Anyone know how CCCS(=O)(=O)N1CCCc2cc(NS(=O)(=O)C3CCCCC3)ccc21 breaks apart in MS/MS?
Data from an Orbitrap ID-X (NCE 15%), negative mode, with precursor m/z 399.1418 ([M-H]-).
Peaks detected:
m=63.9618 h=6 "O2S-"; m=107.0163 h=100; m=291.1161 h=69 "C15H19N2O2S-"; m=399.1401 h=2 "C18H27N2O4S2-"
